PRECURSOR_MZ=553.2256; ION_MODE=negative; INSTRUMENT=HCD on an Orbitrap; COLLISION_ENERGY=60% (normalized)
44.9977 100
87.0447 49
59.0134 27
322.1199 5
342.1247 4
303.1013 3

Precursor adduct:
[M+HCOO]-
Best-fit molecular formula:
C27H34F2O7
Report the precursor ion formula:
C28H35F2O9-
Is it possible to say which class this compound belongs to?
Steroids and steroid derivatives / Pregnane steroids
Connectivity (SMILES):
CCCC(=O)OC1(C(=O)COC(C)=O)CCC2C3CC(F)C4=CC(=O)C=CC4(C)C3(F)C(O)CC21C
Common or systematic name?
difluprednate
